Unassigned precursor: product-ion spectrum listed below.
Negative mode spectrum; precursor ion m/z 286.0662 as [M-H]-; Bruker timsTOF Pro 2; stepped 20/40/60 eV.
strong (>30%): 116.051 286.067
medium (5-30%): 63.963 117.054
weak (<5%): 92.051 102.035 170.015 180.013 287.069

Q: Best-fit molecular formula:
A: C14H13N3O2S
Q: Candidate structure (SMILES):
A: N#Cc1ccc(CS(=O)(=O)NCc2cccnc2)cc1
